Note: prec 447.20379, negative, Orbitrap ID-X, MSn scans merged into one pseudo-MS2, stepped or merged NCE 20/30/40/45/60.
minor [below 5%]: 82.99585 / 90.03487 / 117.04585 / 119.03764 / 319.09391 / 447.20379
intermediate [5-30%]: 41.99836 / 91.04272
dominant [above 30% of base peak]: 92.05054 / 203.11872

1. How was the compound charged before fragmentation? [M-H]-
2. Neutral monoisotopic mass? 448.2111
3. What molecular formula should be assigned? C25H28N4O4
4. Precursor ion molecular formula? C25H27N4O4-
5. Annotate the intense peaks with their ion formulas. 203.11872 C12H15N2O-, 92.05054 C6H6N-, 91.04272 C6H5N-, 41.99836 CNO-
6. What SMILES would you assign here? COc1ccccc1-c1noc(CCCC(=O)Nc2ccc(C(=O)N3CCCCC3)cc2)n1
